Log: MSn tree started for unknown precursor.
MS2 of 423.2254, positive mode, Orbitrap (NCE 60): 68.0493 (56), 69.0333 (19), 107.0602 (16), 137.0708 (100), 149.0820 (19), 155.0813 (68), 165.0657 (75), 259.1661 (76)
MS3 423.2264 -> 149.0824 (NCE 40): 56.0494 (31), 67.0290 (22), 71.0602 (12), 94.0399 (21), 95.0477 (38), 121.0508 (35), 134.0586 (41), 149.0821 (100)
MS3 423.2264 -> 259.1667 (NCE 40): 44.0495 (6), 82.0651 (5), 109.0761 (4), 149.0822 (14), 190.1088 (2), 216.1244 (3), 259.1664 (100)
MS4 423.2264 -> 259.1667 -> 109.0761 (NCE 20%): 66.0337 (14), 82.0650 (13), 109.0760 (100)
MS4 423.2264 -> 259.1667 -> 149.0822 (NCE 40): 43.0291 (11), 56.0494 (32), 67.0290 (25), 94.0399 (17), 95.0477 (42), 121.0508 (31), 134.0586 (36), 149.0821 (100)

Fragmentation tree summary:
C21H27N8O2+ -(C14H18N4O2)-> C7H9N4+
C21H27N8O2+ -(C8H8N2O2)-> C13H19N6+ -(C7H10N4)-> C6H9N2+
C21H27N8O2+ -(C8H8N2O2)-> C13H19N6+ -(C6H10N2)-> C7H9N4+
{"adduct": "[M+H]+", "formula": "C21H26N8O2", "smiles": "CCc1nnc2ccc(N3CC4CN(C(=O)Cn5cnc(C)c(C)c5=O)CC4C3)nn12"}
